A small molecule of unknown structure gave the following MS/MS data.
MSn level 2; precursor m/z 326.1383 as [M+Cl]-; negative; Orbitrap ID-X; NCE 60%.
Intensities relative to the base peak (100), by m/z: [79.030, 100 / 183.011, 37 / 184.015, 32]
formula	C14H21N5O2
groups	amide; tertiary amine; piperidine
smiles	N(C)(C)C(=O)CN1CCC(NC(=O)c2ccnnc2)CC1
